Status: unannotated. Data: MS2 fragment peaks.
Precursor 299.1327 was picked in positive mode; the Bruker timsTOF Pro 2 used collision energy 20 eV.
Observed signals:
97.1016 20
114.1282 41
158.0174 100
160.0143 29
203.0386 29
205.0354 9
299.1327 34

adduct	[M+H]+
neutral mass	298.1248
precursor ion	C15H21ClFN2O+
formula	C15H20ClFN2O
smiles	c1(NCC(=O)NC2CCCCC2C)ccc(Cl)cc1F
name	2-[(4-chloro-2-fluorophenyl)amino]-N-(2-methylcyclohexyl)acetamide
